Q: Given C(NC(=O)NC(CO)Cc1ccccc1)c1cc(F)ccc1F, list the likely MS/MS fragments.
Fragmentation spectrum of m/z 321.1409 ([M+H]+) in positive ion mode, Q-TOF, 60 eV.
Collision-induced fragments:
|mz|Relative|label|
|-----|-----|-----|
|77.0390|0.02|C6H5+|
|91.0546|1.00|C7H7+|
|105.0701|0.06|C8H9+|
|115.0547|0.10|C9H7+|
|117.0704|0.14|C9H9+|
|127.0362|0.13|C7H5F2+|
CCS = 170.4
